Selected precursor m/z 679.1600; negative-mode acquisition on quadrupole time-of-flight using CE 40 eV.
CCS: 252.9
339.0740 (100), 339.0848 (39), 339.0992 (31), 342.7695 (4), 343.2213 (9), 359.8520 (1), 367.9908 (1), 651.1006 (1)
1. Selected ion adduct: [2M-H]-
2. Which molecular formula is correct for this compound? C13H16N4O5S
